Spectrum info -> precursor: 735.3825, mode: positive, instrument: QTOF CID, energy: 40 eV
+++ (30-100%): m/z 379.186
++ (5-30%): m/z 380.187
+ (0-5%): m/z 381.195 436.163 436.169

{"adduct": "[2M+Na]+", "neutral_mass": "356.1961", "formula": "C18H24N6O2", "precursor_ion": "C36H48N12NaO4+"}
